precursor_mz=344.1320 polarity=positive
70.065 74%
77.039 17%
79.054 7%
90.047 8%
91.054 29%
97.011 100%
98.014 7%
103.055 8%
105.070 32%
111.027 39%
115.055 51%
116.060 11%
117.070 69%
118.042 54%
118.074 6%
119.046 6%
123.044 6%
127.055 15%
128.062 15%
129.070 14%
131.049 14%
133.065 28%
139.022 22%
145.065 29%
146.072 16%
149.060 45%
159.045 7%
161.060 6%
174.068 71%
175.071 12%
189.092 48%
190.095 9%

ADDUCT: [M+H]+
CANDIDATE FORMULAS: C19H21NO3S (+1.5 ppm), C13H24Cl2FN3O2 (+5.1 ppm), C10H18N9O3P (-6.7 ppm), C11H20ClF2N5O3 (+7.1 ppm), C16H23Cl2N3O (+8.5 ppm); 65 CHNOPSFCl formulas within 10 ppm
FORMULA: C19H21NO3S
PRECURSOR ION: C19H22NO3S+
GROUPS: amide, benzene ring, pyrrolidine, thiophene
SMILES: O=C(CCc1ccsc1)N1CCCC1c1cccc2c1OCCO2
NAME: 1-[2-(2,3-dihydro-1,4-benzodioxin-5-yl)pyrrolidin-1-yl]-3-(thiophen-3-yl)propan-1-one
INSTRUMENT: Bruker timsTOF Pro 2
COLLISION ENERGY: 60 eV
CCS: 177.8
